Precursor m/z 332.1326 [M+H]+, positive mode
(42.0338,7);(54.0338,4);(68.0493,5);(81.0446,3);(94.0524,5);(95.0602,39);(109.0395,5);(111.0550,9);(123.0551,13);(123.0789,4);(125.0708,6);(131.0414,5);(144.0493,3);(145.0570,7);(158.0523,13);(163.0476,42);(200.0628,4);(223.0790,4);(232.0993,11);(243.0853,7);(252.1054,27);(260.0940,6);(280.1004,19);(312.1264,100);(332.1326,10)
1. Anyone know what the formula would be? C13H16F3N5O2
2. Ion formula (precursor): C13H17F3N5O2+
3. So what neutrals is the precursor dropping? FH (hydrogen fluoride) to 312.1264
4. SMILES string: COC(C(=O)NCc1cc(C(F)(F)F)nn1C)c1cnn(C)c1
5. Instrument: Orbitrap ID-X, MSn scans merged into one pseudo-MS2
6. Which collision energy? NCE 20/30/40/60 merged
